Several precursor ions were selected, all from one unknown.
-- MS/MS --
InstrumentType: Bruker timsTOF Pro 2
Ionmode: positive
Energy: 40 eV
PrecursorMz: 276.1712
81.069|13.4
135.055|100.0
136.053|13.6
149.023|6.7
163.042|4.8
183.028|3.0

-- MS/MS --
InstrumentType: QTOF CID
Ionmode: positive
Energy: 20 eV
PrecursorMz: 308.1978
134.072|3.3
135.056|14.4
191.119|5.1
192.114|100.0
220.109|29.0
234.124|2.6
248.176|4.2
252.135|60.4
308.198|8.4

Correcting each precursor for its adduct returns 307.1901 from 276.1712 as [M+H-CH3OH]+; 307.1905 from 308.1978 as [M+H]+.
Formula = C16H25N3O3
Fragments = from the [M+H-CH3OH]+ precursor, 135.055 C7H7N2O+
Smiles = COC(=O)C(C)(C)NC(=O)c1cc(C2CC2)n(C(C)(C)C)n1
